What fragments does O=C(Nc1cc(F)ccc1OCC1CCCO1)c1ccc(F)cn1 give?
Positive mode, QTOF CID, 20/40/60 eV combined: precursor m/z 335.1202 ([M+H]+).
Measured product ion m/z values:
85.065 100 C5H9O+
96.025 55 C5H3FN+
251.063 34 C12H9F2N2O2+
233.052 33 C12H7F2N2O+
335.121 31 C17H17F2N2O3+
67.055 20 C5H7+
124.020 14 C6H3FNO+
317.109 8 C17H15F2N2O2+
76.018 6 C5H2N+
65.039 3 C5H5+
194.097 2 C11H13FNO+
